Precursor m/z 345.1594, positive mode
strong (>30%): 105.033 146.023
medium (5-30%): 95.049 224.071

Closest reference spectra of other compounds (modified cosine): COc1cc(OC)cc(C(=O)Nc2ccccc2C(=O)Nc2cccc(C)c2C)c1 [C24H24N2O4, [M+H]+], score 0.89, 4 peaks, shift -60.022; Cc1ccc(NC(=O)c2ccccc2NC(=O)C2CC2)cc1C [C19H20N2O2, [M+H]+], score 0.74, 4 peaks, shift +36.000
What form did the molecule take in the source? [M+H]+
Anyone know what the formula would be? C22H20N2O2
Anything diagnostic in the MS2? 105.033 = benzoyl
Canonical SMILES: Cc1cccc(C)c1NC(=O)c1ccccc1NC(=O)c1ccccc1
Instrument: Orbitrap ID-X
Which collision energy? 60% (normalized)
